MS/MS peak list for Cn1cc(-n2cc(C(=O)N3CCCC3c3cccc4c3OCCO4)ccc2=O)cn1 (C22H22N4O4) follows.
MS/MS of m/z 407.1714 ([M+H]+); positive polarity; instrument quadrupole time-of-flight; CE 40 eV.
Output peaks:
strong (>30%): 202.0621 [C10H8N3O2+]
medium (5-30%): 174.0670 [C9H8N3O+] 189.0919 [C12H13O2+] 204.0778 [C10H10N3O2+] 204.1025 [C12H14NO2+] 407.1721 [C22H23N4O4+]
weak (<5%): 150.0672 175.0505 [C9H7N2O2+] 176.0825 [C9H10N3O+]
CCS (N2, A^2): 191.0
